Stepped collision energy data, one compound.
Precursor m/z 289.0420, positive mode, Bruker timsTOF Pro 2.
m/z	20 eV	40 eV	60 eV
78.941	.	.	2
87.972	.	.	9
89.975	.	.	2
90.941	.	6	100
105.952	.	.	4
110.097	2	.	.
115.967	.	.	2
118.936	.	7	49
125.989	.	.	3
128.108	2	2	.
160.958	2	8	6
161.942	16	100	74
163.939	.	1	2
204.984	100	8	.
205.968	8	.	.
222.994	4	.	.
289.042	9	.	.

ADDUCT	[M+H]+
FORMULA	C11H13ClN2O3S
SMILES	O=C(c1snc(O)c1Cl)N1CCOCC12CCC2
